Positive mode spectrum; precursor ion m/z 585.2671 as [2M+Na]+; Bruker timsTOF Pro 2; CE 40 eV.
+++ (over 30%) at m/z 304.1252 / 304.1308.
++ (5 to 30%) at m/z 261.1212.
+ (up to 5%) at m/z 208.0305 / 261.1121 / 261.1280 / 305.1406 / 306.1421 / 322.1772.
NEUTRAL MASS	281.1376
FORMULA	C13H19N3O4
SMILES	O(C)c1ccc(OC)cc1CNC(=O)C(C)NC(N)=O
